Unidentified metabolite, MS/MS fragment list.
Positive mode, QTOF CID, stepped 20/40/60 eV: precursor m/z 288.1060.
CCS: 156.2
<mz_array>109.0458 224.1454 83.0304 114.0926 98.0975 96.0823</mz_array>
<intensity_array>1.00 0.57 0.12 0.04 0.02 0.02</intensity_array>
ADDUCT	[M+H]+
FORMULA	C13H18FNO3S
SMILES	O=S(=O)(Cc1cccc(F)c1)N1CCCC(CO)C1
